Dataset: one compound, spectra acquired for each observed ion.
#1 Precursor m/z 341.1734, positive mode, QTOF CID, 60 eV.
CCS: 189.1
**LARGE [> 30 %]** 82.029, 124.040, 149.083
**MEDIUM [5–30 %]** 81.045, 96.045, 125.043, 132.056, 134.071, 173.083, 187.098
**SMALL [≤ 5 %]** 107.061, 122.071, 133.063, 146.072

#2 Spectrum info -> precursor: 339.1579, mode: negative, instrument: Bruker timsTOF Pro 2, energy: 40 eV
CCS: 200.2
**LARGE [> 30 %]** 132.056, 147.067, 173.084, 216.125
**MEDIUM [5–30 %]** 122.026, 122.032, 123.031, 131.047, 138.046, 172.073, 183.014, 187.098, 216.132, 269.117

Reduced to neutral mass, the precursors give 340.1661 from 341.1734 as [M+H]+; 340.1652 from 339.1579 as [M-H]-.
Q: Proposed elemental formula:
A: C17H20N6O2
Q: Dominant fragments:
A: from the [M+H]+ precursor, 149.083 C7H9N4+; 134.071 C7H8N3+; 132.056 C7H6N3+; 124.040 C6H6NO2+; 82.029 C4H4NO+
Q: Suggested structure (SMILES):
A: Cc1cn2nc(NC3CCN(C(=O)c4nc(C)oc4C)C3)ccc2n1
